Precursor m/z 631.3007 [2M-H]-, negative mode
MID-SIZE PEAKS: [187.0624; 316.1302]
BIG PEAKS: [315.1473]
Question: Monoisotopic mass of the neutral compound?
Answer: 316.1535
Question: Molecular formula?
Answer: C16H20N4O3
Question: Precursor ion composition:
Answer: C32H39N8O6-
Question: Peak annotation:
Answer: 315.1473 C16H19N4O3-, 187.0624 C9H7N4O-
Question: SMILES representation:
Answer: CC(C)C(C)(CC(=O)O)NC(=O)c1ccc(-n2ccnn2)cc1
Question: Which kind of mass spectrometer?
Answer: Bruker timsTOF Pro 2
Question: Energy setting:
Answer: 40 eV
Question: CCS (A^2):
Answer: 244.6
